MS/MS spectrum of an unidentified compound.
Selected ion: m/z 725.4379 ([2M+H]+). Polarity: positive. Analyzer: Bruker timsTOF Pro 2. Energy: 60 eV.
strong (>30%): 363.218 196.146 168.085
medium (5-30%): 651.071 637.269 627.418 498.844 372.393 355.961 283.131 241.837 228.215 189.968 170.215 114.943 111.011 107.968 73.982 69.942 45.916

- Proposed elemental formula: C19H30N4OS
- SMILES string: CCC(C)n1nc(C(=O)N(C)C(C)c2sc(C(C)C)nc2C)cc1C
- What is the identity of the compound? 1-(butan-2-yl)-N,5-dimethyl-N-{1-[4-methyl-2-(propan-2-yl)-1,3-thiazol-5-yl]ethyl}-1H-pyrazole-3-carboxamide
